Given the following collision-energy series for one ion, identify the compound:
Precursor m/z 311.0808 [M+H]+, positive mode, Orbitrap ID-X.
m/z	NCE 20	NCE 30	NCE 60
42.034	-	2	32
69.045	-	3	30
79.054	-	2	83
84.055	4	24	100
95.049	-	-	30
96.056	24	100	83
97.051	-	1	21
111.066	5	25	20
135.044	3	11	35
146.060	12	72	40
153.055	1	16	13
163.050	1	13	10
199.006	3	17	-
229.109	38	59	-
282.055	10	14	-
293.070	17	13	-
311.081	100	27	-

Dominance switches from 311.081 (C12H15N4O4S+) to 84.055 (C3H6N3+) across the collision energy range.
1. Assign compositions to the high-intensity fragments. 293.070 C12H13N4O3S+; 199.006 C8H7O4S+; 135.044 C8H7O2+; 111.066 C4H7N4+; 97.051 C3H5N4+; 96.056 C4H6N3+; 95.049 C6H7O+; 84.055 C3H6N3+
2. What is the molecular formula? C12H14N4O4S
3. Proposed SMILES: Cc1cc(S(=O)(=O)NCc2nncn2C)ccc1C(=O)O
